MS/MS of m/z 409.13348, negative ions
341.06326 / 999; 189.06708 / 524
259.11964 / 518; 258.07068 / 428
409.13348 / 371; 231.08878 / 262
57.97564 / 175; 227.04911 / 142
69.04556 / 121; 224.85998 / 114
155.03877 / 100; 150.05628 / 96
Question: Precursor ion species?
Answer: [M-H]-
Question: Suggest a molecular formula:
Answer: C21H22N4O3S
Question: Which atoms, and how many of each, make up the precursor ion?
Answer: C21H21N4O3S-
Question: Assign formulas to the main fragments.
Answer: 259.11964 C13H15N4O2-; 258.07068 C13H12N3OS-; 231.08878 C11H11N4O2-; 150.05628 C8H8NO2-
Question: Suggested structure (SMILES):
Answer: CCn1c(CNC(=O)c2ccc(OC)cc2)nnc1SCC(=O)c1ccccc1
Question: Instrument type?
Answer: Orbitrap ID-X, MSn scans merged into one pseudo-MS2
Question: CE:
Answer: NCE 20/30/40/60 merged
